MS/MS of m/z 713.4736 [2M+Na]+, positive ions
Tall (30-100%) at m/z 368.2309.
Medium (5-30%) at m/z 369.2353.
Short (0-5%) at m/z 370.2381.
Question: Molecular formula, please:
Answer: C20H31N3O2
Question: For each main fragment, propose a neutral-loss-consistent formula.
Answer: 368.2309 C20H31N3NaO2+
Question: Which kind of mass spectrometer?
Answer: Bruker timsTOF Pro 2
Question: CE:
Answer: 20 eV
Question: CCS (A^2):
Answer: 271.9
